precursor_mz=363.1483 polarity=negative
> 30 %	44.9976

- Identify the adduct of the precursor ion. [M+Cl]-
- Neutral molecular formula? C19H24N2O3
- Determine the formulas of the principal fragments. 44.9976 CHO2-
- Any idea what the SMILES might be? COC(=O)c1cn(CC(=O)NC2CCCCCC2)c2ccccc12
- Which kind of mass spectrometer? Orbitrap ID-X
- Energy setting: NCE 60
